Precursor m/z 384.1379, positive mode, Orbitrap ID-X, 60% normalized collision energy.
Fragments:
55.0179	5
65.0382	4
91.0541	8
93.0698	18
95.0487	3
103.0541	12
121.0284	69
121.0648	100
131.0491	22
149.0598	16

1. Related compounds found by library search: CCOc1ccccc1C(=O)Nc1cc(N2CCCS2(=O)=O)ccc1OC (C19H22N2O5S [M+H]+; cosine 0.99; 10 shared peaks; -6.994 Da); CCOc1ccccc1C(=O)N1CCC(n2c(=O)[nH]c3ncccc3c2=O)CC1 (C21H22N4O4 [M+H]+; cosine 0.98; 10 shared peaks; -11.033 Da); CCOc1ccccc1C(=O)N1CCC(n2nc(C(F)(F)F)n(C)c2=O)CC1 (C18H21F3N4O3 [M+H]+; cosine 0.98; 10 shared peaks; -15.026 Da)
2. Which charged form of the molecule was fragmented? [M+H]+
3. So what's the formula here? C20H21N3O3S
4. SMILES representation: CCOc1ccccc1C(=O)N1CCC(c2nnc(-c3ccsc3)o2)CC1
